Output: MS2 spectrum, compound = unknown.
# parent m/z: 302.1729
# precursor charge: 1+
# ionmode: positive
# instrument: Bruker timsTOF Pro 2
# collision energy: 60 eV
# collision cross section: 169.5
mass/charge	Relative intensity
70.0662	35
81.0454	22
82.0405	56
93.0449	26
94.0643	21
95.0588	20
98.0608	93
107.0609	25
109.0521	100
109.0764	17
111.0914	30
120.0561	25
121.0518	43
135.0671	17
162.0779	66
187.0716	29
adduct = [M+H]+
formula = C14H19N7O
smiles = CN1CCC(N2CCN(c3cncc4ncnn34)CC2)C1=O
